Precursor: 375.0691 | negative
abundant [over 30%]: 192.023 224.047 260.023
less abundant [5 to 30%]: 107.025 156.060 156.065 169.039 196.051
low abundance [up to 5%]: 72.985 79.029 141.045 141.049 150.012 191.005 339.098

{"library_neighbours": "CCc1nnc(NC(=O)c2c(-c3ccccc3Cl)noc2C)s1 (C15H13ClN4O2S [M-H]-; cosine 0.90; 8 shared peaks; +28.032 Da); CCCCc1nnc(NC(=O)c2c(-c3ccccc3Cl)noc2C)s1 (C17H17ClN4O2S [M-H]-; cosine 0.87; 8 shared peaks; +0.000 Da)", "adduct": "[M-H]-", "neutral_mass": "376.0761", "formula": "C17H17ClN4O2S", "smiles": "Cc1onc(-c2ccccc2Cl)c1C(=O)Nc1nnc(CC(C)C)s1", "instrument": "Bruker timsTOF Pro 2", "collision_energy": "40 eV", "ccs": "193.1"}
